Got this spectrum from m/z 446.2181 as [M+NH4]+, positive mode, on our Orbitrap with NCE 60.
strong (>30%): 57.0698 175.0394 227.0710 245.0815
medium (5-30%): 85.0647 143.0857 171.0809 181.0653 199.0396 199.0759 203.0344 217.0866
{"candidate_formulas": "C14H30Cl2F4N6 (-0.6 ppm), C15H30F2N6O2S2 (+0.7 ppm), C24H28O7 (+1.8 ppm); 75 CHNOPSFCl formulas within 5 ppm", "formula": "C24H28O7", "fragments": "227.0710 C14H11O3+; 175.0394 C10H7O3+; 57.0698 C4H9+", "class": "Phenylpropanoids and polyketides > Coumarins and derivatives > Pyranocoumarins", "smiles": "CC(C)=CC(=O)OC1c2c(ccc3ccc(=O)oc23)OC(C)(C)C1OC(=O)CC(C)C", "name": "[8,8-dimethyl-10-(3-methylbut-2-enoyloxy)-2-oxo-9,10-dihydropyrano[2,3-f]chromen-9-yl] 3-methylbutanoate"}
